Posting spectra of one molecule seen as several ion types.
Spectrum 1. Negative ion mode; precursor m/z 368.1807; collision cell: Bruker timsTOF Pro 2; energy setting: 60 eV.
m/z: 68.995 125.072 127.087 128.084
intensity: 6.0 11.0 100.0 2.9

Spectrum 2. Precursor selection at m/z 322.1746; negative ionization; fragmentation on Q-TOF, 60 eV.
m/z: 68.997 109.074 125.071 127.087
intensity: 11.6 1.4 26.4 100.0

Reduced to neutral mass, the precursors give 323.1825 from 368.1807 as [M+HCOO]-; 323.1819 from 322.1746 as [M-H]-.
FORMULA	C14H24F3N3O2
FRAGMENTS	from the [M-H]- precursor, 127.087 C6H11N2O-, 125.071 C6H9N2O-
SMILES	C1(C(N)=O)CCN(C(=O)NC(CC(C)(C)C)C(F)(F)F)CC1
